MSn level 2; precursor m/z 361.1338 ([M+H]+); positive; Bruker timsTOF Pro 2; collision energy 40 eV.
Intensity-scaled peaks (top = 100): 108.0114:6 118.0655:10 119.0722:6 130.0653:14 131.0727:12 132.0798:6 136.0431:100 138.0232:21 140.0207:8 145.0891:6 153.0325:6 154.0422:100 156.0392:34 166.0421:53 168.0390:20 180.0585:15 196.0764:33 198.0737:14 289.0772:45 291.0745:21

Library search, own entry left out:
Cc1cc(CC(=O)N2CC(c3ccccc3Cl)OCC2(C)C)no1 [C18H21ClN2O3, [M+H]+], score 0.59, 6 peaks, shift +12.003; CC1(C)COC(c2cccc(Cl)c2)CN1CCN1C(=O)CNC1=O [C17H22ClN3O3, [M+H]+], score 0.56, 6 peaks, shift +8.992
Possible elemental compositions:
C11H26Cl2N6OS (-0.2 ppm), C16H25ClN2O3S (-2.5 ppm), C16H22ClFN2O4 (+3.6 ppm), C16H19F3N2O4 (-8.8 ppm), C9H18F6N4O4 (+9.2 ppm); 96 CHNOPSFCl formulas within 10 ppm
Neutral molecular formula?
C16H25ClN2O3S
Substructures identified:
tertiary amine, sulfonamide, benzene ring, morpholine, aryl chloride
Annotation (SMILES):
CCS(=O)(=O)NCCN1CC(c2ccccc2Cl)OCC1(C)C
Common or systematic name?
N-{2-[2-(2-chlorophenyl)-5,5-dimethylmorpholin-4-yl]ethyl}ethane-1-sulfonamide
